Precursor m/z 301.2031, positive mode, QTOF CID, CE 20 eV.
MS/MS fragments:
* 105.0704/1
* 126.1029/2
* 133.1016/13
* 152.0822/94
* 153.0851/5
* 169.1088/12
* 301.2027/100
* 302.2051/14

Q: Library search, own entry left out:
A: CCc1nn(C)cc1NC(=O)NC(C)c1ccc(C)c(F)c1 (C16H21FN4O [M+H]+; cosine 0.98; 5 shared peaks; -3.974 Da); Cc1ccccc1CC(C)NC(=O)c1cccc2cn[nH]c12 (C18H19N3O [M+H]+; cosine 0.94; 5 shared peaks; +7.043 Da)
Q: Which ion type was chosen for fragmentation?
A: [M+H]+
Q: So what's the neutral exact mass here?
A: 300.1950
Q: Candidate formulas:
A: C17H24N4O (+2.7 ppm), C16H29ClN2O (-3.4 ppm), C16H28O5 (+7.2 ppm); 11 CHNOPSFCl formulas within 10 ppm
Q: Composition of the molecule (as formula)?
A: C17H24N4O
Q: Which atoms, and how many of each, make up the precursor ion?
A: C17H25N4O+
Q: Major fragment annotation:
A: 169.1088 C7H13N4O+, 152.0822 C7H10N3O+, 133.1016 C10H13+
Q: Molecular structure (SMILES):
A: CCc1nn(C)cc1NC(=O)NC(C)(C)c1ccccc1C
